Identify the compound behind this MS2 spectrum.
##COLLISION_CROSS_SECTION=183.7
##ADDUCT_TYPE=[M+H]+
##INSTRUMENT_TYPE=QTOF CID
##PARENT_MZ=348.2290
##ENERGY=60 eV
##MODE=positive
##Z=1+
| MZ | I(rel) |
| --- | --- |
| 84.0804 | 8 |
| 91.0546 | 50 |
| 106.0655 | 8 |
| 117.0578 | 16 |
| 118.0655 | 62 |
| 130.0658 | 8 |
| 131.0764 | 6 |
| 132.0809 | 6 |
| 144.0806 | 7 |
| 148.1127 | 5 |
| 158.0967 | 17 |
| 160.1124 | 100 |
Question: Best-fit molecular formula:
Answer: C19H29N3O3
Question: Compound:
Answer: (2S)-2-(2-methoxyacetamido)-3-methyl-N-{[2-(pyrrolidin-1-yl)phenyl]methyl}butanamide
Question: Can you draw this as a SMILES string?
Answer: COCC(=O)NC(C(=O)NCc1ccccc1N1CCCC1)C(C)C
